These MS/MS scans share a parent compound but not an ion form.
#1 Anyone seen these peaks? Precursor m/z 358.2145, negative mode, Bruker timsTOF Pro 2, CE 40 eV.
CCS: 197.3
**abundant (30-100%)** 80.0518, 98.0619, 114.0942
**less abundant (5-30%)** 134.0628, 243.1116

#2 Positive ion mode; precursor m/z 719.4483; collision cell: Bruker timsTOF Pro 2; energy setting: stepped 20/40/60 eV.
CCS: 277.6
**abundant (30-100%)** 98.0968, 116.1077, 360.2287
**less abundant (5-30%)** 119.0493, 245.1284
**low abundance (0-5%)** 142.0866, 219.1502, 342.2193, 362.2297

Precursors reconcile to 359.2218 from 358.2145 as [M-H]-, 359.2205 from 719.4483 as [2M+H]+.
Formula: C20H29N3O3
Fragments: from the [2M+H]+ precursor, 360.2287 C20H30N3O3+; 245.1284 C14H17N2O2+; 119.0493 C8H7O+; 116.1077 C6H14NO+; 98.0968 C6H12N+
Name: 3-hydroxy-3-methyl-N-[1-(4-methylbenzoyl)piperidin-4-yl]piperidine-1-carboxamide
Smiles: Cc1ccc(C(=O)N2CCC(NC(=O)N3CCCC(C)(O)C3)CC2)cc1
